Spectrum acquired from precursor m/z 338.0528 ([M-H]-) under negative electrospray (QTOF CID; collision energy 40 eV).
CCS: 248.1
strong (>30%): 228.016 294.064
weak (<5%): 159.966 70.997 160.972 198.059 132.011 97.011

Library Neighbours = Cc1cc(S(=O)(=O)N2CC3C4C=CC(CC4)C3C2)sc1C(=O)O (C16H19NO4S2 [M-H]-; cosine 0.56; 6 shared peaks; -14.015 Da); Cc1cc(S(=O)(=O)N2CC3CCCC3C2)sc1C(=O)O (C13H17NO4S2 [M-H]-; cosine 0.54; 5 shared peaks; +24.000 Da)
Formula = C15H17NO4S2
Precursor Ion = C15H16NO4S2-
Groups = carboxylic acid; sulfonamide; pyrrolidine; thiophene
Smiles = C1C2C3C=CC(C3)C2CN1S(=O)(=O)c1cc(C)c(C(=O)O)s1
